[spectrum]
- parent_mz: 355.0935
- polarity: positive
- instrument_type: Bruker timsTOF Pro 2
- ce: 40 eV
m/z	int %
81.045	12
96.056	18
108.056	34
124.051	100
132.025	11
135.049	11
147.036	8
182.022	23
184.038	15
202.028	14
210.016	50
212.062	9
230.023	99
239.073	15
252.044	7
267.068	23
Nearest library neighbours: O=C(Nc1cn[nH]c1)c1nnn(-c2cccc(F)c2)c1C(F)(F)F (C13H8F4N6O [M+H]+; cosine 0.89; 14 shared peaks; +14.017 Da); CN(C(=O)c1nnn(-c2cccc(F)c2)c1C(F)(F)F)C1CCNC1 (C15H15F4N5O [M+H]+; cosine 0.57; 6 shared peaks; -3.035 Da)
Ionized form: [M+H]+
Which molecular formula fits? C14H10F4N6O
Annotated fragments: 124.051 C5H6N3O+; 96.056 C4H6N3+; 81.045 C4H5N2+
Which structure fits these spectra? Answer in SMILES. Cn1cc(NC(=O)c2nnn(-c3ccc(F)cc3)c2C(F)(F)F)cn1
